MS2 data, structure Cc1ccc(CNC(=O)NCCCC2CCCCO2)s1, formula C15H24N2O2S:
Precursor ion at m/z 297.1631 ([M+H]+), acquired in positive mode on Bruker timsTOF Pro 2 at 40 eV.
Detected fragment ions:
	67.054, 69
	71.049, 30
	77.039, 47
	78.047, 30
	81.070, 27
	84.081, 26
	109.102, 93
	111.027, 999
	124.112, 45
	127.112, 144
	140.107, 35
	152.108, 161
	170.118, 60
CCS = 169.8
